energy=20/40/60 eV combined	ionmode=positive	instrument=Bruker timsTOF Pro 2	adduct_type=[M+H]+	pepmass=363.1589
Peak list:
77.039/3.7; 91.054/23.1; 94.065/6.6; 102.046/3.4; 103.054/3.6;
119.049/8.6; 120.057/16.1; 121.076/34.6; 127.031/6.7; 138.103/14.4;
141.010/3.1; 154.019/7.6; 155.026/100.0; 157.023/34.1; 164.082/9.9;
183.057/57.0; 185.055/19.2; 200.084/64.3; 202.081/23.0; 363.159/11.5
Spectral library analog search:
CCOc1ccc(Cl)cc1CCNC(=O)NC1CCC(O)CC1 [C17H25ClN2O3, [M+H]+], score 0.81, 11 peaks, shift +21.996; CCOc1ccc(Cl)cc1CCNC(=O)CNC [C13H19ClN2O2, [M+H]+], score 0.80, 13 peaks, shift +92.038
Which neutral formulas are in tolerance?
C18H23ClN4O2 (+1.8 ppm), C13H28FO8P (+2.9 ppm), C17H28FO3PS (+9.8 ppm), C14H25F3O7 (-10.0 ppm); 88 CHNOPSFCl formulas within 10 ppm
Candidate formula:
C18H23ClN4O2
If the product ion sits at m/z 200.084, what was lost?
C8H9N3O
Output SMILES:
CCOc1ccc(Cl)cc1CCNC(=O)NC1CCc2[nH]ncc2C1
Compound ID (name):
1-[2-(5-chloro-2-ethoxyphenyl)ethyl]-3-(4,5,6,7-tetrahydro-1H-indazol-5-yl)urea
